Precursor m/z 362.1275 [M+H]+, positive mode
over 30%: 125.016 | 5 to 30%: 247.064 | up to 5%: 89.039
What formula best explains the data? C18H20ClN3O3. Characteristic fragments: 125.016 = chlorobenzyl. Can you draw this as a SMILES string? Cc1nn(Cc2ccc(Cl)cc2)c(C)c1C(=O)N1CCC(C(=O)O)C1. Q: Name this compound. 1-{1-[(4-chlorophenyl)methyl]-3,5-dimethyl-1H-pyrazole-4-carbonyl}pyrrolidine-3-carboxylic acid. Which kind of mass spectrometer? Bruker timsTOF Pro 2. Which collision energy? 40 eV. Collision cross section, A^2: 188.7.
